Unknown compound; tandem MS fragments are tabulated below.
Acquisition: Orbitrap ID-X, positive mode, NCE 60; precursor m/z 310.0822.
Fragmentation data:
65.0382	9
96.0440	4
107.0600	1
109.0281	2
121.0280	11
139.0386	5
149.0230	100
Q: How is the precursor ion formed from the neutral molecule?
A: [M+H]+
Q: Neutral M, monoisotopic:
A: 309.0750
Q: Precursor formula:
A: C16H12N3O4+
Q: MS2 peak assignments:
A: 149.0230 C8H5O3+, 121.0280 C7H5O2+, 65.0382 C5H5+
Q: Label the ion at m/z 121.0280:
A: C7H5O2+
Q: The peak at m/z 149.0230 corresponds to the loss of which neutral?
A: C8H7N3O
Q: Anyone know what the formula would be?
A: C16H11N3O4
Q: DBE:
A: 13
Q: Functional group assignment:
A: amide, benzene ring, pyridine
Q: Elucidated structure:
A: O=C(Nc1cc(-c2ccccn2)no1)c1ccc2c(c1)OCO2
Q: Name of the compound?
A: N-[3-(PYRIDIN-2-YL)-1,2-OXAZOL-5-YL]-2H-1,3-BENZODIOXOLE-5-CARBOXAMIDE
